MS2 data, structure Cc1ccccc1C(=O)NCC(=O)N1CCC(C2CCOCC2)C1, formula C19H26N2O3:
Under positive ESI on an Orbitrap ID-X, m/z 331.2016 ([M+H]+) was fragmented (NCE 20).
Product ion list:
major at m/z 156.1379 [C9H18NO+].
moderate at m/z 119.0487 [C8H7O+],176.0704 [C10H10NO2+].
